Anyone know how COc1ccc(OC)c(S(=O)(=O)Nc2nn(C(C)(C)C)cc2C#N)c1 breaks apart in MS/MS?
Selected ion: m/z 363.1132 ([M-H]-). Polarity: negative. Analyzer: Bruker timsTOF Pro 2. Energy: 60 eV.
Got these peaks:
peak_mz | 90.010 | 92.027 | 106.029 | 107.037 | 123.008 | 185.046 | 186.031 | 195.030 | 211.025 | 212.034 | 213.042 | 260.001
norm. int. | 100 | 10 | 26 | 10 | 15 | 25 | 6 | 8 | 13 | 9 | 12 | 13
label | C4N3- | C4H2N3- | - | C4H3N4- | - | - | - | - | - | - | - | -
Collision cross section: 183.9
